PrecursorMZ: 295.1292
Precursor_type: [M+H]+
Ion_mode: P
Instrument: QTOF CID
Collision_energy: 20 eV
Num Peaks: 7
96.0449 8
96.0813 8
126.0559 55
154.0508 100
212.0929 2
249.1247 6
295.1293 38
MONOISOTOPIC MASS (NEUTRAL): 294.1216
Give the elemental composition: C14H18N2O5
What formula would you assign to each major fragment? 249.1247 C13H17N2O3+; 154.0508 C7H8NO3+; 126.0559 C6H8NO2+; 96.0813 C6H10N+; 96.0449 C5H6NO+
What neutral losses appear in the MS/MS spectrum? CH2O2 (formic acid (or H2O + CO)) to 249.1247
How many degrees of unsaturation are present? 7
Can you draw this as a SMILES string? O(CC(=O)N1C2CCC(C2)C1C(=O)O)Cc1cc(C)on1
